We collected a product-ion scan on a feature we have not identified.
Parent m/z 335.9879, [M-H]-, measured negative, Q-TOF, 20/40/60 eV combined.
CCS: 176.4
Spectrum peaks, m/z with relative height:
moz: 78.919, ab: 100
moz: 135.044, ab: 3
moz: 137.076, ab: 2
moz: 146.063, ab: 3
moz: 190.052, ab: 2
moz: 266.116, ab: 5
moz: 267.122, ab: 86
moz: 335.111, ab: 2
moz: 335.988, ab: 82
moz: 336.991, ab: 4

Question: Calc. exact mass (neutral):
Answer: 336.9950
Question: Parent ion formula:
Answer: C14H11BrNO4-
Question: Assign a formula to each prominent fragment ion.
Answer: 78.919 Br-
Question: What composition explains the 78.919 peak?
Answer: Br-
Question: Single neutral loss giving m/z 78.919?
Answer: C14H11NO4
Question: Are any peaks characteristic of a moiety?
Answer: 78.919 = bromide
Question: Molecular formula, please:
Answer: C14H12BrNO4
Question: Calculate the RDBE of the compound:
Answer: 9
Question: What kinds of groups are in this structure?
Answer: carboxylic acid; amide; benzene ring; furan; aryl bromide
Question: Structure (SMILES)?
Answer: O=C(O)c1ccc(CCNC(=O)c2ccc(Br)o2)cc1
